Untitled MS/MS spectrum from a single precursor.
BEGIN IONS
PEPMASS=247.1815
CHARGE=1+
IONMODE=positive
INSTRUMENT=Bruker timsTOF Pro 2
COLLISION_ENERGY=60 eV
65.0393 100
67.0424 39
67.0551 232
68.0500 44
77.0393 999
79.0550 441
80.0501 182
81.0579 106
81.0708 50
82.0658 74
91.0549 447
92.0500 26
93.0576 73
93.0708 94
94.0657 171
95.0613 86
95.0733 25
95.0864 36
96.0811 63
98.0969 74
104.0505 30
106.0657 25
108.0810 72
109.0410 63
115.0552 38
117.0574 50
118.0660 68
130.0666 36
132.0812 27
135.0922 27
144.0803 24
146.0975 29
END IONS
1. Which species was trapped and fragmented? [M+H]+
2. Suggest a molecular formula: C15H22N2O
3. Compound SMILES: C1CC12CC2C(C)NCc1noc2c1CCCC2
4. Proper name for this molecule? (1-{spiro[2.2]pentan-1-yl}ethyl)[(4,5,6,7-tetrahydro-1,2-benzoxazol-3-yl)methyl]amine
